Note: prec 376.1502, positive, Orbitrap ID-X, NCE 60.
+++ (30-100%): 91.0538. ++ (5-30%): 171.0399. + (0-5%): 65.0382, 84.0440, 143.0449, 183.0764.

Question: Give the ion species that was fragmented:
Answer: [M+H]+
Question: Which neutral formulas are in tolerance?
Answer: C18H21N3O6 (-0.3 ppm), C24H19F2NO (-1.5 ppm), C11H27ClN5O5P (-2.4 ppm), C13H24F3N3O4S (-2.8 ppm), C13H21F4N3O5 (+3.2 ppm); 47 CHNOPSFCl formulas within 5 ppm
Question: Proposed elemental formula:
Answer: C18H21N3O6
Question: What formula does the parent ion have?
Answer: C18H22N3O6+
Question: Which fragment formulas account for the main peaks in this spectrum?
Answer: 171.0399 C6H7N2O4+; 143.0449 C5H7N2O3+; 91.0538 C7H7+
Question: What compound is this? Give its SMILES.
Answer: CC(C)(NC(=O)OCc1ccccc1)c1nc(C(=O)OC)c(O)c(=O)n1C
